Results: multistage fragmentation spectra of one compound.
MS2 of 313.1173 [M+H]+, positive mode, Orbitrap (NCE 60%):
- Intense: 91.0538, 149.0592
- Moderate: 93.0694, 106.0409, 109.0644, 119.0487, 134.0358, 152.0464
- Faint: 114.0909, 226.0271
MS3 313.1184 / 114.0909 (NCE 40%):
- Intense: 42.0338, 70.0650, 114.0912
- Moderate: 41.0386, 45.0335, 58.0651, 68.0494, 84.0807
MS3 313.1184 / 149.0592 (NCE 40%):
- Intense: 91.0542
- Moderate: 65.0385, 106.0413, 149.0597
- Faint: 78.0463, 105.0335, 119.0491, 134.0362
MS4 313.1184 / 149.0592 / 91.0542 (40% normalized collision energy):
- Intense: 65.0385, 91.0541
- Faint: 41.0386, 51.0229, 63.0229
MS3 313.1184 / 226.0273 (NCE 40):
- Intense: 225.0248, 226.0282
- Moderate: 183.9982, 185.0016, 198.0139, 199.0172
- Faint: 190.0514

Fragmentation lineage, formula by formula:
C17H17N2O4+, minus C8H8N2O2 gives C9H9O2+, minus C2H2O2 gives C7H7+
Formula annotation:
C17H16N2O4
Translate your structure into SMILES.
COc1c(C)cccc1C(=O)Nc1ccc2c(c1)NC(=O)CO2
